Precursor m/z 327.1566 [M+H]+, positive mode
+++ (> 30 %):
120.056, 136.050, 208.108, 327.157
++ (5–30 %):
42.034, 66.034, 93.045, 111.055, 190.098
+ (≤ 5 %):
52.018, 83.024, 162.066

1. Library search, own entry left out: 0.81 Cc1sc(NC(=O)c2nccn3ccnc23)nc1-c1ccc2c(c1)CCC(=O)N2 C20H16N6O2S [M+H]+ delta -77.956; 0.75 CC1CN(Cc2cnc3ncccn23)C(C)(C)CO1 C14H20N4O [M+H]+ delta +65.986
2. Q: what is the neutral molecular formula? C16H18N6O2
3. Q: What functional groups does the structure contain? amide, imidazole, pyrazole
4. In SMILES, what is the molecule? Cn1nc(C2CCCOC2)cc1NC(=O)c1nccn2ccnc12
5. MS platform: Orbitrap ID-X, MSn scans merged into one pseudo-MS2
6. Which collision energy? NCE 20/30/40/60 merged
